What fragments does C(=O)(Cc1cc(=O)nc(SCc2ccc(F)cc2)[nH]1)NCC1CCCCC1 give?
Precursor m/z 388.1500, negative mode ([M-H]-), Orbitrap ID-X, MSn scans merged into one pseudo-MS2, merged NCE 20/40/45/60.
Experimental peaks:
40.019:4
41.003:6
41.014:15
41.998:41
57.975:93
65.014:51
107.024:17
109.040:30
133.033:6
134.041:27
140.004:36
149.051:6
159.036:8
165.005:34
173.051:35
175.031:14
214.054:5
215.061:100
249.049:33
388.148:84
